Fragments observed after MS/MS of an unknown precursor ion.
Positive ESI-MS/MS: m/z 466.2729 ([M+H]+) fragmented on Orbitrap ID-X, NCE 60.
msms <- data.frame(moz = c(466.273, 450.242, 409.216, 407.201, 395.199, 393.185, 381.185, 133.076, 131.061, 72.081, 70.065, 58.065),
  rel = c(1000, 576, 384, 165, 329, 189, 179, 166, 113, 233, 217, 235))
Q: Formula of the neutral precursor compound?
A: C28H31N7
Q: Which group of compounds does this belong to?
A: Organoheterocyclic compounds > Benzimidazoles > Phenylbenzimidazoles
Q: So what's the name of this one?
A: Methylproamine
Q: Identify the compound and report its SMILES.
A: Cc1cc(N(C)C)ccc1-c1nc2ccc(-c3nc4ccc(N5CCN(C)CC5)cc4[nH]3)cc2[nH]1
